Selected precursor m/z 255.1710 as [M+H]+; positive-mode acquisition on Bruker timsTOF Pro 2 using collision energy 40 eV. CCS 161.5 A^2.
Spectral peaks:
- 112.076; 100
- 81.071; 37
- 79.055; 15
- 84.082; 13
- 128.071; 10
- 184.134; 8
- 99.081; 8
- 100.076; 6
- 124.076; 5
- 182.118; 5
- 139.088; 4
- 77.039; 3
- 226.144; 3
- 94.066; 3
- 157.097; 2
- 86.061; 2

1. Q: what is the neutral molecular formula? C13H22N2O3
2. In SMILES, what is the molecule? CC1(C(=O)NC2CCCOCC2)CCC(=O)NC1
